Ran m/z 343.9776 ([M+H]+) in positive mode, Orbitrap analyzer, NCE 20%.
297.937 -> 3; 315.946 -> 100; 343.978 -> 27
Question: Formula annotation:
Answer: C12H10INO3
Question: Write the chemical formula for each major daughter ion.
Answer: 315.946 C10H7INO3+
Question: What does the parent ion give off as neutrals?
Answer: C2H4 (ethylene) to 315.946
Question: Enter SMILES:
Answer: c1(I)cccc2c(=O)c(C(=O)OCC)c[nH]c12
